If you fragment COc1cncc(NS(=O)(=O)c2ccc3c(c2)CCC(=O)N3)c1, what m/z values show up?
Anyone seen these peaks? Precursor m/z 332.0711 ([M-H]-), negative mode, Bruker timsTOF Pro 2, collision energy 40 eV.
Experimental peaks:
strong (>30%): 226.0750
medium (5-30%): 171.0685 197.0723 210.0242 332.0717
weak (<5%): 146.0611 170.0607 252.0773
